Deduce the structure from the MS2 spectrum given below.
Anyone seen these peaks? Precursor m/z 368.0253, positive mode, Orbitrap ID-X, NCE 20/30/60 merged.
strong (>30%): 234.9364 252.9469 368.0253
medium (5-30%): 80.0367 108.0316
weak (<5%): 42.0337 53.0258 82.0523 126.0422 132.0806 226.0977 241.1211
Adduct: [M+H]+
Formula: C14H14IN3O
Smiles: CC1Cc2ccccc2N1C(=O)c1nn(C)cc1I
Name: 1-[(4-iodo-1-methyl-1H-pyrazol-3-yl)carbonyl]-2-methylindoline
